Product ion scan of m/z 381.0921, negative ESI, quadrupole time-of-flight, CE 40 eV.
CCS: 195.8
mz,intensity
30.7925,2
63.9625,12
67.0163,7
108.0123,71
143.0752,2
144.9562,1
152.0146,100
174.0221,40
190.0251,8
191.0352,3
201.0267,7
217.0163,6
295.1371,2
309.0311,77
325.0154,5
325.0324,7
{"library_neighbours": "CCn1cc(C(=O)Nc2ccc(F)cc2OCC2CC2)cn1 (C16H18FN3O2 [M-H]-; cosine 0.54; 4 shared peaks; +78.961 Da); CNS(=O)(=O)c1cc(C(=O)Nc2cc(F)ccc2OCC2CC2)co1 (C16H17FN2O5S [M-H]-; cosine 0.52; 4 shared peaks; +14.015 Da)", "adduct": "[M-H]-", "formula": "C17H19FN2O5S", "precursor_ion": "C17H18FN2O5S-", "groups": "amide, sulfonamide, benzene ring, furan, aryl fluoride", "smiles": "O=S(=O)(c1cc(C(=O)Nc2ccc(F)cc2OCC2CC2)co1)N(C)C"}
